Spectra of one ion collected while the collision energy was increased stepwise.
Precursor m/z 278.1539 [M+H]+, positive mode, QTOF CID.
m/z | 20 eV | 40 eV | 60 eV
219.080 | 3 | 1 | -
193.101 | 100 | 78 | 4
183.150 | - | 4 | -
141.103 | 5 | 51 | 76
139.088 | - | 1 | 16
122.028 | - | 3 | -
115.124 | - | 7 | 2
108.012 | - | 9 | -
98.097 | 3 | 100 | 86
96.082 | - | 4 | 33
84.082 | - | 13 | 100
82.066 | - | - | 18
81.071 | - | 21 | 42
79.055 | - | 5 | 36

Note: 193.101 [C7H17N2O2S+] is the top peak at low CE, replaced by 84.082 [C5H10N+] once the energy is high.
1. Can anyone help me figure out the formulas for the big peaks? 193.101 C7H17N2O2S+; 141.103 C7H13N2O+; 139.088 C7H11N2O+; 98.097 C6H12N+; 96.082 C6H10N+; 84.082 C5H10N+; 82.066 C5H8N+; 81.071 C6H9+
2. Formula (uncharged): C11H23N3O3S
3. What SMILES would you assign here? CCCNC(=O)N1CCCCC1CNS(C)(=O)=O
